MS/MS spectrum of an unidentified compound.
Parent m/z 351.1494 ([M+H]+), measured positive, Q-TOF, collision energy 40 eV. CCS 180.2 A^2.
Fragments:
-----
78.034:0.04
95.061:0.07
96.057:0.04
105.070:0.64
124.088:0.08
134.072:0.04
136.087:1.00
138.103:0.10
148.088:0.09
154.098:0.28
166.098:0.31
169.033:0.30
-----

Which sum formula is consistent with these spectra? C16H22N4O3S. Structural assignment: Cc1nnc(C2OCCC2CNS(=O)(=O)c2ccc(C)c(C)c2)[nH]1.
